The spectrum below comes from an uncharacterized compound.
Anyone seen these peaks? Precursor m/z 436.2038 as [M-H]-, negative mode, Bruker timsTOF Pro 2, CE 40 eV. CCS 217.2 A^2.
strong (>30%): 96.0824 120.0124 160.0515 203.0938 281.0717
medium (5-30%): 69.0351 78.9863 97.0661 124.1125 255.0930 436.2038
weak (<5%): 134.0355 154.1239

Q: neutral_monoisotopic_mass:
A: 437.2097
Q: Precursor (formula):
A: C20H30N5O4S-
Q: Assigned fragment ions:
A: 281.0717 C11H13N4O3S-; 203.0938 C10H11N4O-; 160.0515 C8H6N3O-; 124.1125 C8H14N-; 120.0124 C3H6NO2S-; 97.0661 C6H9O-; 96.0824 C6H10N-; 69.0351 C4H5O-
Q: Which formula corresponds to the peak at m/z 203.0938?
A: C10H11N4O-
Q: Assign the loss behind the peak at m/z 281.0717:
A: C9H17NO
Q: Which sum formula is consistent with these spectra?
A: C20H31N5O4S
Q: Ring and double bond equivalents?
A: 8
Q: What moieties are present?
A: aniline nitrogen; sulfonamide; urea; pyridine; piperazine
Q: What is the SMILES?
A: CS(=O)(=O)N1CCN(c2ccc(NC(=O)N3CCOCC(C4CCC4)C3)cn2)CC1
